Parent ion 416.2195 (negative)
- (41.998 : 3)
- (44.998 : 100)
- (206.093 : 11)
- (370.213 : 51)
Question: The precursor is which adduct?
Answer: [M+HCOO]-
Question: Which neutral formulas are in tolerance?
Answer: C12H31FN7O3P (+0.8 ppm), C14H35ClN5O2P (-1.1 ppm), C21H29N3O3 (+1.1 ppm), C20H34ClNO3 (-3.8 ppm); 20 CHNOPSFCl formulas within 5 ppm
Question: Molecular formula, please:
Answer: C21H29N3O3
Question: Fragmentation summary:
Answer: 370.213 C21H28N3O3-, 206.093 C10H12N3O2-
Question: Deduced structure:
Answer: CC(C)OCc1ccccc1CC(=O)NC1CC(Cn2cccn2)CC1O
Question: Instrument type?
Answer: Orbitrap ID-X
Question: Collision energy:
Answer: NCE 20%
